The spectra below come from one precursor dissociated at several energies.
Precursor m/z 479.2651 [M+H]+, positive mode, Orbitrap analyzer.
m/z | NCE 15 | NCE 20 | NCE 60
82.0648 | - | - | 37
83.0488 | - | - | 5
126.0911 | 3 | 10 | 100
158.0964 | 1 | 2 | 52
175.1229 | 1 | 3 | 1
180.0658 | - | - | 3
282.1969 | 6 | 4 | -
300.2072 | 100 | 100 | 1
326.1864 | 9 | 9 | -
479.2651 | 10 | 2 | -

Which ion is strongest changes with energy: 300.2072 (C18H26N3O+) at the low end, 126.0911 (C7H12NO+) at the high end.
FORMULA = C27H34N4O4
SMILES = COC(=O)c1c(C)[nH]c(C(=O)N2CCC(CC(=O)NCCc3c[nH]c4ccc(C)cc34)CC2)c1C
